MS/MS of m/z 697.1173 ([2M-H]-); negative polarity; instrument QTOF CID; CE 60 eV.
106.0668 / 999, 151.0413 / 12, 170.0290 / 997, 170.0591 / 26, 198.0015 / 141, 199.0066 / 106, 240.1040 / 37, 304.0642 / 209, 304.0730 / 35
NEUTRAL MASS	349.0620
FORMULA	C16H15NO6S
GROUPS	carboxylic acid, aniline nitrogen, sulfonamide, benzene ring
NAME	7-[(4-methylphenyl)sulfamoyl]-2,3-dihydro-1,4-benzodioxine-5-carboxylic acid
SMILES	c1cc(NS(=O)(=O)c2cc3c(c(C(=O)O)c2)OCCO3)ccc1C
